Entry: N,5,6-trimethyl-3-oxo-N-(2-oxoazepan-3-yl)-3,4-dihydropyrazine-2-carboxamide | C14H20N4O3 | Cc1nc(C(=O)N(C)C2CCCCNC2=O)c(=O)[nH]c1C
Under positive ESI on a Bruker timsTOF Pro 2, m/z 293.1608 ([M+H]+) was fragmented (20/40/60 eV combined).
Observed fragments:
DOMINANT, >30% at m/z 293.1612 [C14H21N4O3+],143.1186 [C7H15N2O+],123.0557 [C6H7N2O+],84.0810 [C5H10N+].
INTERMEDIATE, 5-30% at m/z 182.0935 [C8H12N3O2+],151.0507 [C7H7N2O2+],98.0967 [C6H12N+],95.0609 [C5H7N2+].
MINOR, <5% at m/z 275.1509 [C14H19N4O2+],234.1242 [C12H16N3O2+],125.1082 [C7H13N2+],82.0289 [C4H4NO+],70.0656 [C4H8N+].
